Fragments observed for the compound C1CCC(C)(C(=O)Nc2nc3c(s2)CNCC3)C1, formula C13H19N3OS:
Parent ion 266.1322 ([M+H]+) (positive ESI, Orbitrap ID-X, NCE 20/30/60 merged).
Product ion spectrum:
55.0543 <40>  83.0855 <91>  237.1059 <100>  266.1325 <16>
